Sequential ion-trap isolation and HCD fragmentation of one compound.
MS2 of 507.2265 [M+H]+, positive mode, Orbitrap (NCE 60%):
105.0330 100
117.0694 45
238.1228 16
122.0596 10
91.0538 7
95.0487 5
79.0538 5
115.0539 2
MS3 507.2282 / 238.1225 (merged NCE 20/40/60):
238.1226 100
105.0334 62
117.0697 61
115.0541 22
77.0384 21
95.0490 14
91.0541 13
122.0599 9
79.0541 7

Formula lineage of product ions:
C32H31N2O4+, minus C16H15NO3 gives C16H16NO+
{"formula": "C32H30N2O4", "class": "Carboxylic acids and derivatives", "smiles": "O=C(NC(COC(=O)C(Cc1ccccc1)NC(=O)c1ccccc1)Cc1ccccc1)c1ccccc1", "name": "Asperphenamate", "reported_from": "Penicillium spathulatum, Begonia nantoensis and others"}
